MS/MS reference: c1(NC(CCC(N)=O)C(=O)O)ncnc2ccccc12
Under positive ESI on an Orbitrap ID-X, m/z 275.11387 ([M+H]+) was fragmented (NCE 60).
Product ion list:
84.04409 14 C4H6NO+
129.04442 7 C8H5N2+
131.06010 7 C8H7N2+
146.07099 49 C8H8N3+
157.07574 12 C10H9N2+
158.07101 6 C9H8N3+
169.07594 7 C11H9N2+
184.08666 100 C11H10N3+
